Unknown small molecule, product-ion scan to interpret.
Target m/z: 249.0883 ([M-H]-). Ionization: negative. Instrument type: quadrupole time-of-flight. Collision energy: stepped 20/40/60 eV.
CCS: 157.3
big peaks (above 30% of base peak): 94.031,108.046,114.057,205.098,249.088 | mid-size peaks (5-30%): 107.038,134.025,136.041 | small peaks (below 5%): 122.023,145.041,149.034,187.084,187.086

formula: C12H14N2O4
smiles: O=C(O)C1CCCN1C(=O)Cn1ccccc1=O
name: (2R)-1-[2-(2-oxo-1,2-dihydropyridin-1-yl)acetyl]pyrrolidine-2-carboxylic acid
